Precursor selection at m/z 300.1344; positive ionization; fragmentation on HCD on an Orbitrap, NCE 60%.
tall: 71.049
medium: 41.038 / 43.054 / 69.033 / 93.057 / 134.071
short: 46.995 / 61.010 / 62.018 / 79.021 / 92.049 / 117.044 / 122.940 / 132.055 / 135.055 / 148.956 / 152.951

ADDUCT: [M+H]+
FORMULA: C16H17N3O3
SMILES: O=C(Nc1cccc(-c2noc(C3CCCO3)n2)c1)C1CC1
